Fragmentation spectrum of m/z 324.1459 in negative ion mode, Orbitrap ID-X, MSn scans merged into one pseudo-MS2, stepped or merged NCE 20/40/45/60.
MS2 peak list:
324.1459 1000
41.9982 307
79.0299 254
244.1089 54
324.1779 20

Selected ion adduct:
[M-H]-
Monoisotopic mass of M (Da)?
325.1539
Possible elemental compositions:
C9H23N7O4S (-0.1 ppm), C14H23ClF3N3 (-0.3 ppm), C17H19N5O2 (-2.1 ppm), C9H21ClFN9O (-3.0 ppm), C10H24FN7S2 (+4.0 ppm); 15 CHNOPSFCl formulas within 5 ppm
Suggest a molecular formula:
C17H19N5O2
Identify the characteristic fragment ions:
41.9982 = cyanate
Candidate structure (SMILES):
C1CCCCN1c1ccc(C(N)=O)cc1NC(=O)c1ccnnc1
